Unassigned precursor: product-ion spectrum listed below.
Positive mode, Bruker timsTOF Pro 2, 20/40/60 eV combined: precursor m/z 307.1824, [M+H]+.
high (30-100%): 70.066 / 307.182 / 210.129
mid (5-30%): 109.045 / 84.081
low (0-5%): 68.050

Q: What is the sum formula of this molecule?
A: C17H23FN2O2
Q: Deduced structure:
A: c1(F)ccccc1COC1CCN(C(=O)C2CCCN2)CC1
